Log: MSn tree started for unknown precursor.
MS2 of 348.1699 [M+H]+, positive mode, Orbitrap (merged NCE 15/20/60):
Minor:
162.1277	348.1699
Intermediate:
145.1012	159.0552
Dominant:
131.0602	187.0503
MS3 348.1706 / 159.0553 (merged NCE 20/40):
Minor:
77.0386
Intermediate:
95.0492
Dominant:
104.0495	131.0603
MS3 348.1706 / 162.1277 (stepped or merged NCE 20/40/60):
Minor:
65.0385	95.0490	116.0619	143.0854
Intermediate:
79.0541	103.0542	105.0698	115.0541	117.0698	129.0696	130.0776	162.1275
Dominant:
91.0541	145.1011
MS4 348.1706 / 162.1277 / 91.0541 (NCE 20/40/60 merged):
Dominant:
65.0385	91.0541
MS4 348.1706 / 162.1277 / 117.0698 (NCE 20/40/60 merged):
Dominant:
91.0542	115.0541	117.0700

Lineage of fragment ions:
C21H22N3O2+, minus C12H15NO gives C9H7N2O+
C21H22N3O2+, minus C10H6N2O2 gives C11H16N+, minus C4H9N gives C7H7+
C21H22N3O2+, minus C10H6N2O2 gives C11H16N+, minus C2H7N gives C9H9+
{"formula": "C21H21N3O2", "smiles": "CC1(C)CN(C(=O)Cn2c(=O)cnc3ccccc32)C1c1ccccc1"}
